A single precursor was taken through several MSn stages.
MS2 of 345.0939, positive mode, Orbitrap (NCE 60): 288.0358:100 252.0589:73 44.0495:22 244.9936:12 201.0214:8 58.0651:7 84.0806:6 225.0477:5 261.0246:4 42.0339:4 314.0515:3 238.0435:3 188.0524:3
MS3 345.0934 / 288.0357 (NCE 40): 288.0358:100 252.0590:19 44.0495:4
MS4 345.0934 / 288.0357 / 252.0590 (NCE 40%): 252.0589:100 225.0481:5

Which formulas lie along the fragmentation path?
C17H18ClN4S+, minus C3H7N gives C14H11ClN3S+, minus ClH gives C14H10N3S+
Q: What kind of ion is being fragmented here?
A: [M+H]+
Q: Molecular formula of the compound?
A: C17H17ClN4S
Q: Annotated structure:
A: CN1CCN(c2ncnc3scc(-c4ccccc4Cl)c23)CC1
Q: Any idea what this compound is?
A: 5-(2-chlorophenyl)-4-(4-methylpiperazin-1-yl)thieno[2,3-d]pyrimidine
